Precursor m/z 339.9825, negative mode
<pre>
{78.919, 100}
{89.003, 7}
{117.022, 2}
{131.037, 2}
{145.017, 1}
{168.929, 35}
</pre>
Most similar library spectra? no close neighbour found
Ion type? [M-H]-
What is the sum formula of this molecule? C13H12BrNO5
Peak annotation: 168.929 C6H2BrO-, 89.003 C6HO-, 78.919 Br-
Diagnostic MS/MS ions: 78.919 = bromide
Rings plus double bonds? 8
Structural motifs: lactone, amide, benzene ring, aryl bromide
Inferred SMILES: CC1(NC(=O)c2cc(Br)c3c(c2)OCO3)CCOC1=O
MS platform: Bruker timsTOF Pro 2
Energy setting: 60 eV
CCS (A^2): 169.3
